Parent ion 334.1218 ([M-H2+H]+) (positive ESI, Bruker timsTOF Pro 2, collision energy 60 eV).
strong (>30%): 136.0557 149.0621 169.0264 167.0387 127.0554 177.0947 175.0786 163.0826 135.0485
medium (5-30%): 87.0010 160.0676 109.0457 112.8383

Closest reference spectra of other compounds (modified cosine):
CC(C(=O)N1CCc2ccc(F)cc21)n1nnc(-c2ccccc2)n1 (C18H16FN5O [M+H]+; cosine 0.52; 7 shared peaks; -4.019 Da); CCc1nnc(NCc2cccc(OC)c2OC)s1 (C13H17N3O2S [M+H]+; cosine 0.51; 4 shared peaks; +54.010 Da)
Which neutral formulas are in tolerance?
C16H19ClFN5 (-3.4 ppm), C12H21N3O8 (-8.0 ppm), C11H19ClFN7O2 (+8.6 ppm); 57 CHNOPSFCl formulas within 10 ppm
Empirical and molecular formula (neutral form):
C16H19ClFN5
Write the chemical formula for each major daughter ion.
177.0947 C11H12FN+; 169.0264 C6H6ClN4+; 149.0621 C9H8FN+; 136.0557 C8H7FN+; 127.0554 C10H7+
Structure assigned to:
5-chloro-N4-[1-(4-fluoro-2-methylphenyl)piperidin-3-yl]pyrimidine-4,6-diamine
Proposed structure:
Cc1cc(F)ccc1N1CCCC(Nc2ncnc(N)c2Cl)C1
